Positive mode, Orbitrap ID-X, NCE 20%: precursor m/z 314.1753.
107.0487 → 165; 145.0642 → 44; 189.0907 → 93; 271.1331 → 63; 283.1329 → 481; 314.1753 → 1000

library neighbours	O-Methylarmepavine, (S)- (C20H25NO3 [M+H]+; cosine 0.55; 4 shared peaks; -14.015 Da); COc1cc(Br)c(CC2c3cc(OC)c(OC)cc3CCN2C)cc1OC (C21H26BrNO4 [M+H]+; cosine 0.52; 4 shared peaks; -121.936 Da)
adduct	[M+H]+
candidate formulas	C19H23NO3 (+0.7 ppm), C14H26F3NOS (-2.2 ppm), C16H24FNO4 (-2.9 ppm), C13H24N5O2P (+4.0 ppm), C14H23F4NO2 (+4.9 ppm); 14 CHNOPSFCl formulas within 5 ppm
formula	C19H23NO3
fragments	283.1329 C18H19O3+, 271.1331 C17H19O3+, 189.0907 C12H13O2+, 145.0642 C10H9O+, 107.0487 C7H7O+
diagnostic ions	107.0487 = hydroxybenzyl
rdbe	9
smiles	COc1cc2c(cc1OC)C(Cc1ccc(O)cc1)N(C)CC2
name	Armepavine
reported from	Nelumbo nucifera, Berberis integerrima, Berberis turcomanica, Nelumbo lutea, among others
